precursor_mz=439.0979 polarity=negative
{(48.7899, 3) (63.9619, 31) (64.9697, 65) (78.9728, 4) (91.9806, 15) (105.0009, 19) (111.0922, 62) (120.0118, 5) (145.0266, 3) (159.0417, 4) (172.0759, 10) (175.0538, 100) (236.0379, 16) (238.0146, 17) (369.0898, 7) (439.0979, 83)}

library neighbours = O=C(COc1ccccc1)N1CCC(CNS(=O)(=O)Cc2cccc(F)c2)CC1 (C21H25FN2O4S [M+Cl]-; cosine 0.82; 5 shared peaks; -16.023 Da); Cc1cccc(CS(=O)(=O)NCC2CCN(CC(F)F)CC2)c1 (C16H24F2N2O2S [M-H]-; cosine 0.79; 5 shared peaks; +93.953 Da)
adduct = [M-H]-
neutral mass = 440.1051
formula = C17H23F3N2O4S2
fragments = 111.0922 C6H11N2-; 105.0009 C3H5O2S-; 91.9806 CH2NO2S-; 64.9697 HO2S-; 63.9619 O2S-
smiles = FC(F)(F)c1ccc(CS(=O)(=O)NCC2CCN(S(=O)(=O)C3CC3)CC2)cc1
instrument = Orbitrap ID-X
collision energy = merged NCE 20/45/60
